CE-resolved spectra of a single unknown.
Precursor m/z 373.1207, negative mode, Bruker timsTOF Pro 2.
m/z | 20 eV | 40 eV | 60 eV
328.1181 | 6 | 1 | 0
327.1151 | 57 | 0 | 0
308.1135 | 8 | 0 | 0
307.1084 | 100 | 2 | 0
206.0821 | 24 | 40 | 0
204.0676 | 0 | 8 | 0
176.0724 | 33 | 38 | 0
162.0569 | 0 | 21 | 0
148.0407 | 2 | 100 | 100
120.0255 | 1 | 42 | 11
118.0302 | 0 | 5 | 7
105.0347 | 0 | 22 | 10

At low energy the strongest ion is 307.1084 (C18H15N2O3-), but at high energy 148.0407 (C8H6NO2-) outgrows it.
ADDUCT: [M+HCOO]-
FRAGMENTS: 327.1151 C18H16FN2O3-, 307.1084 C18H15N2O3-, 206.0821 C11H12NO3-, 148.0407 C8H6NO2-, 120.0255 C7H3FN-, 105.0347 C7H5O-
FORMULA: C18H17FN2O3
SMILES: CC(O)CNC(=O)c1cccc(OCc2ccc(F)cc2C#N)c1
